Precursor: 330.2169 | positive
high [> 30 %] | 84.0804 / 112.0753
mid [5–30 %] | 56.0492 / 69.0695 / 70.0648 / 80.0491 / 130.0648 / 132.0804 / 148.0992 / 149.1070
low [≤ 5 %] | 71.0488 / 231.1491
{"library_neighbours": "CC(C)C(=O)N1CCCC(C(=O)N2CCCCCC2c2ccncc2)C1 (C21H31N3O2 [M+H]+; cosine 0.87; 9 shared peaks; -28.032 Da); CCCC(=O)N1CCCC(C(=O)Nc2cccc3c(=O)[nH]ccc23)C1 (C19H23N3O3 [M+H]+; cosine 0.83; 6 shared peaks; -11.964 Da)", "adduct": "[M+H]+", "formula": "C19H27N3O2", "smiles": "CCCC(=O)N1CCCC(C(=O)N2CCCC2c2ccncc2)C1", "instrument": "Orbitrap ID-X", "collision_energy": "NCE 60%"}
